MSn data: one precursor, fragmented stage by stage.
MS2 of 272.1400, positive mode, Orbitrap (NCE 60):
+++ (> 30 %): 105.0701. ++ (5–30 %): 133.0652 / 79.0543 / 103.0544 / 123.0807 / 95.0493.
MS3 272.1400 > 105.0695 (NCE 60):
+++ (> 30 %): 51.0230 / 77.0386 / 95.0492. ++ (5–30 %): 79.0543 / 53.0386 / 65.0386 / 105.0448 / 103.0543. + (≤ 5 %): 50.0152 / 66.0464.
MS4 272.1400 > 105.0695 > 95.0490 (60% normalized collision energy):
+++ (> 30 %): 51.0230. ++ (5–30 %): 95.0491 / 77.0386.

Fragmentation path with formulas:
C15H18N3O2+ -(C7H9N3O2)-> C8H9+
Adduct: [M+H]+
Formula: C15H17N3O2
Smiles: C(=O)(NCc1noc(C2CC2)n1)c1cccc(C)c1C
